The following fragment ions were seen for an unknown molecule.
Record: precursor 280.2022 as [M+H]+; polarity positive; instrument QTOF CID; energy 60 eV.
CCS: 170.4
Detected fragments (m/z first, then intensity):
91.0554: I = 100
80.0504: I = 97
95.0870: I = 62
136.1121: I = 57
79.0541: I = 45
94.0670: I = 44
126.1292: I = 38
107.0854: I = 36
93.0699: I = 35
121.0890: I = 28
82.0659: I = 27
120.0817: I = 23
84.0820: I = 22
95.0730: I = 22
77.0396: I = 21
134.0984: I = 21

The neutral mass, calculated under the [M+H]+ assumption, is 280.2022 - 1.0073 = 279.1949 Da.
There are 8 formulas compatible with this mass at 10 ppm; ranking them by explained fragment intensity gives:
C15H25N3O2 +0.9 ppm, 100%
C8H22FN9O +6.4 ppm, 47%
C8H25N9S -1.6 ppm, 25%
C13H24F3N3 +9.6 ppm, 25%
C12H26FN3O3 -3.2 ppm, 18%
Since C15H25N3O2 explains more fragment intensity than any rival, it was chosen (+0.9 ppm, RDBE 5).
What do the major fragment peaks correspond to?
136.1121 C9H14N+, loss of C6H12N2O2
126.1292 C8H16N+, loss of C7H10N2O2
107.0854 C8H11+, loss of C7H15N3O2
95.0870 C7H11+, loss of C8H15N3O2
94.0670 C6H8N+, loss of C9H18N2O2
93.0699 C7H9+, loss of C8H17N3O2
91.0554 C7H7+, loss of C8H19N3O2
80.0504 C5H6N+, loss of C10H20N2O2
79.0541 C6H7+, loss of C9H19N3O2
The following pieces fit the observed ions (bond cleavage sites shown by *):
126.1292 *CC(C)C1CCNCC1
94.0670 *C(*)C1CCNCC1
Our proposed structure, CCc1noc(C)c1NC(=O)CC(C)C1CCNCC1, matches the formula C15H25N3O2.
